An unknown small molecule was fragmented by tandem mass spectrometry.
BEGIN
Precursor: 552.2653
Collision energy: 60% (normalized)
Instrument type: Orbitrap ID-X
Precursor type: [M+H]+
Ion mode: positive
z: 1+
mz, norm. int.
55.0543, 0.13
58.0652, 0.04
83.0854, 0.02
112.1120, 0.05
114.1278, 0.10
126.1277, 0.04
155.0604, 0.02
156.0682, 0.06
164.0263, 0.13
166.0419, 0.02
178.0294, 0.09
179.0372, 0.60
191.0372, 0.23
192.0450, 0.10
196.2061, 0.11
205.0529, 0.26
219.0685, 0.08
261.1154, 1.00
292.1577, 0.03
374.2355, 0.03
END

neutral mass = 551.2583
precursor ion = C31H40Cl2N5+
fragments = 261.1154 C15H18ClN2+, 205.0529 C11H10ClN2+, 191.0372 C10H8ClN2+, 179.0372 C9H8ClN2+, 55.0543 C4H7+
formula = C31H39Cl2N5
rdbe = 14
groups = tertiary amine; benzene ring; pyridine; aryl chloride
smiles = CN(CCCCCCNc1ccnc2cc(Cl)ccc12)CCCCCCNc1ccnc2cc(Cl)ccc12
